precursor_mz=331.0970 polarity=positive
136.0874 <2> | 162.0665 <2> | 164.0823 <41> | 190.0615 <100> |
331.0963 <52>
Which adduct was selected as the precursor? [M+H]+. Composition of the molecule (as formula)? C16H15ClN4O2. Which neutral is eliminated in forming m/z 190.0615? C7H8ClN. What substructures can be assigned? urea, benzene ring, furan, pyrazole, aryl chloride. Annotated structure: C(=O)(NCc1cccc(Cl)c1)Nc1cc(-c2ccco2)nn1C. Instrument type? Bruker timsTOF Pro 2. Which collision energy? 20 eV.
